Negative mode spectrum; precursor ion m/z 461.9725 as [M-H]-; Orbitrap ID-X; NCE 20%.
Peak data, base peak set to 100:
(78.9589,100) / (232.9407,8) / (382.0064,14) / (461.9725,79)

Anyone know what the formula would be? C15H9ClF6NO5P
Determine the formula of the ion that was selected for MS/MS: C15H8ClF6NO5P-
Which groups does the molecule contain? amide, phosphate, benzene ring, trifluoromethyl, aryl chloride
2D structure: O=C(Nc1cc(C(F)(F)F)cc(C(F)(F)F)c1)c1cc(Cl)ccc1OP(=O)(O)O
